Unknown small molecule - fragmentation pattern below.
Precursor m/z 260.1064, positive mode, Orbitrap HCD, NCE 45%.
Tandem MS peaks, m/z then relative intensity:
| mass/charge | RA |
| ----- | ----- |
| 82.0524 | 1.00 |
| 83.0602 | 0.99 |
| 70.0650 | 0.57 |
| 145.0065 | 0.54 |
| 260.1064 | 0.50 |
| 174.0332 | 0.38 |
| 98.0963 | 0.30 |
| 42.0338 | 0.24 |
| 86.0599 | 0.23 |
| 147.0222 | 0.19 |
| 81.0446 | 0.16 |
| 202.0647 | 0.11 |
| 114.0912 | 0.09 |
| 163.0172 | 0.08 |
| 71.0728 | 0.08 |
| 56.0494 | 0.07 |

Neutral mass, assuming [M+H]+: 260.1064 - 1.0073 = 259.0991 Da.
5 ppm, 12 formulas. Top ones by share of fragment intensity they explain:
C10H17N3O3S +0.2 ppm, 100%
C8H11F2N7O -0.7 ppm, 89%
C11H10FN7 +3.7 ppm, 71%
m/z 145.0065 cannot arise from C8H11F2N7O, but from C10H17N3O3S it is readily C4H5N2O2S+.
C10H17N3O3S accounts for the largest share of fragment intensity and is selected (+0.2 ppm, RDBE 4).
Sub-formulas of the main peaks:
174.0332 C5H8N3O2S+, loss of C5H10O
145.0065 C4H5N2O2S+, loss of C6H13NO
98.0963 C6H12N+, loss of C4H6N2O3S
83.0602 C4H7N2+, loss of C6H11NO3S
82.0524 C4H6N2+, loss of C6H12NO3S
70.0650 C4H8N+, loss of C6H10N2O3S
42.0338 C2H4N+, loss of C8H14N2O3S
Matched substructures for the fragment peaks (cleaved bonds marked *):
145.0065 *S(=O)(=O)c1cn(C)cn1
83.0602 *c1cn(C)cn1
82.0524 *c1cn(C)cn1
Solution: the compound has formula C10H17N3O3S and SMILES CC1CN(S(=O)(=O)c2cn(C)cn2)CCCO1.
